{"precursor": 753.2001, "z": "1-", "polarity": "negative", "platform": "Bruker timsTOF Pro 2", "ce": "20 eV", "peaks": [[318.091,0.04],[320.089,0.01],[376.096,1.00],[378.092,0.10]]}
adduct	[2M-H]-
formula	C19H20ClNO5
fragments	376.096 C19H19ClNO5-, 318.091 C17H17ClNO3-
groups	carboxylic acid, amide, benzene ring, aryl chloride
smiles	CCOc1cc(C(=O)NC(C)c2cccc(Cl)c2)ccc1OCC(=O)O
